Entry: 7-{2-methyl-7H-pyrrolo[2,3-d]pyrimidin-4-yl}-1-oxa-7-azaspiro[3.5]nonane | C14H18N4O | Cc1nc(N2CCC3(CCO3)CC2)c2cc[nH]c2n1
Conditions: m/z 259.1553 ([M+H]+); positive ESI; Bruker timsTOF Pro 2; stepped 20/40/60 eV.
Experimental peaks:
(92.037,26) (93.045,99) (105.045,26) (107.058,24) (120.056,82)(C6H6N3+) (132.056,146)(C7H6N3+) (149.083,24)(C7H9N4+) (159.092,40) (161.083,517)(C8H9N4+) (186.102,27)(C11H12N3+) (200.118,46)(C12H14N3+) (229.145,245)(C13H17N4+) (231.125,155)(C12H15N4O+) (259.156,1000)(C14H19N4O+)
CCS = 160.0
